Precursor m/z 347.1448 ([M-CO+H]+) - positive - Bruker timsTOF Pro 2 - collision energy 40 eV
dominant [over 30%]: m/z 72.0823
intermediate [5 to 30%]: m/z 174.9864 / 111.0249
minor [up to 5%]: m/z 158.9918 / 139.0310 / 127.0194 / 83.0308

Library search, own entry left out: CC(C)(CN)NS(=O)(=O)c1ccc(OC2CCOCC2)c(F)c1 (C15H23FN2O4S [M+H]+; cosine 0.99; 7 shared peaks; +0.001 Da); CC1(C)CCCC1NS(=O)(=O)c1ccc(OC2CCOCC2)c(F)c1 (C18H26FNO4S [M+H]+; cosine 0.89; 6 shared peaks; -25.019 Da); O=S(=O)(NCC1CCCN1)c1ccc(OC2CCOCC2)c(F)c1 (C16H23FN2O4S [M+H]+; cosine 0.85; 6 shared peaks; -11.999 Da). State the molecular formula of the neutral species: C16H26N2O4S2. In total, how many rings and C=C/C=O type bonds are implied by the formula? 5. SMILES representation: CCCOC1CCCN(C(=O)NCc2ccc(S(C)(=O)=O)s2)CC1.
